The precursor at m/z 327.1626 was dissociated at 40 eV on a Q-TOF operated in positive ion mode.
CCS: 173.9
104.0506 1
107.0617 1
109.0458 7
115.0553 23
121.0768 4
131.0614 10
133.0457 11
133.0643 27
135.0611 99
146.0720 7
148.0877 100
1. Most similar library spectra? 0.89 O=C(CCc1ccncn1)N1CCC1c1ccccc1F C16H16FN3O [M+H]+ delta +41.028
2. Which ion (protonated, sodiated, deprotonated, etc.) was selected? [M+H]+
3. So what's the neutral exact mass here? 326.1543
4. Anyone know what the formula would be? C18H19FN4O
5. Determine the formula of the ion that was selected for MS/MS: C18H20FN4O+
6. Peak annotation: 135.0611 C9H8F+; 133.0457 C9H6F+; 109.0458 C7H6F+
7. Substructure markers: 109.0458 = fluorobenzyl
8. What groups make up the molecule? amide; benzene ring; pyrrolidine; aryl fluoride
9. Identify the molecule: 6-{1-[1-(2-fluorophenyl)cyclopropanecarbonyl]pyrrolidin-2-yl}pyridazin-3-amine
10. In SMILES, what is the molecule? Nc1ccc(C2CCCN2C(=O)C2(c3ccccc3F)CC2)nn1
